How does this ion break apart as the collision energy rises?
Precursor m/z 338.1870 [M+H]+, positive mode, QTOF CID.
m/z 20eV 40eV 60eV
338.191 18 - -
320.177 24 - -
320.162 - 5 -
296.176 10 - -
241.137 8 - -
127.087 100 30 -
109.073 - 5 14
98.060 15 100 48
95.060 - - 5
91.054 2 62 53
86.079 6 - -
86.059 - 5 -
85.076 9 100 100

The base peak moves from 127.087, C6H11N2O+, at the lowest energy to 85.076, C4H9N2+, at the highest.
FRAGMENTS: 320.177 C20H22N3O+, 296.176 C18H22N3O+, 127.087 C6H11N2O+, 98.060 C5H8NO+, 91.054 C7H7+, 85.076 C4H9N2+
FORMULA: C20H23N3O2
SMILES: O=C1CCN(CC(=O)N(Cc2ccccc2)c2ccccc2)CCN1
